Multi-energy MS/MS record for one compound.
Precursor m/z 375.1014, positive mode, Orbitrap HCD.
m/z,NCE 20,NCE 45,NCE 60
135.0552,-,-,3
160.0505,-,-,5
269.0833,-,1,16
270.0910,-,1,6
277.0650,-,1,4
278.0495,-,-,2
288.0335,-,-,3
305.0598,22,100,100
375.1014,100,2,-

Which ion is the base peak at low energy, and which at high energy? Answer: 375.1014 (C18H17ClFN4O2+) and 305.0598 (C14H11ClFN4O+), respectively.
{"adduct": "[M+H]+", "formula": "C18H16ClFN4O2", "smiles": "Nc1cc2c(Nc3ccc(F)c(Cl)c3)ncnc2cc1OC1CCOC1"}
